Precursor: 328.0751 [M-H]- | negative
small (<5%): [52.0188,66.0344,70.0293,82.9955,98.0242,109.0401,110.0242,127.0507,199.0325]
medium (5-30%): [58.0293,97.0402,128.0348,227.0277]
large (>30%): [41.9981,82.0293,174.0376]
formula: C16H15N3O3S
fragments: 174.0376 C10H8NS-, 82.0293 C4H4NO-, 41.9981 CNO-
diagnostic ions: 41.9981 = cyanate
smiles: Cc1nc(-c2cccs2)ccc1C(=O)NC1CCC(=O)NC1=O
instrument: Orbitrap ID-X
collision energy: 60% (normalized)
